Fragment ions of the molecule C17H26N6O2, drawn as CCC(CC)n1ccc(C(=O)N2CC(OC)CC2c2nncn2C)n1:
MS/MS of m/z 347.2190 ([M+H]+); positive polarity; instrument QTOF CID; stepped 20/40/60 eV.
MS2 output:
m/z,height
165.103,100
95.025,98
347.220,79
264.171,57
248.151,8
